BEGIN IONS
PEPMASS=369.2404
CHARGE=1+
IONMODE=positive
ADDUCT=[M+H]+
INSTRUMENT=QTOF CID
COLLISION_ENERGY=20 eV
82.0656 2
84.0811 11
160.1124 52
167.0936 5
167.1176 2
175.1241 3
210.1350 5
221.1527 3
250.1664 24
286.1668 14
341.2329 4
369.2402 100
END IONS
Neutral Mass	368.2325
Precursor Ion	C20H29N6O+
Fragments	286.1668 C15H20N5O+, 250.1664 C12H20N5O+, 210.1350 C9H16N5O+, 160.1124 C11H14N+, 84.0811 C5H10N+
Diagnostic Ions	84.0811 = tetrahydropyridinium (piperidine type)
Formula	C20H28N6O
Rdbe	10
Groups	amide; secondary amine; aniline nitrogen; benzene ring; piperidine
Smiles	Cc1c(C(=O)N2Cc3ccccc3N(C)CC2C)nnn1C1CCNCC1
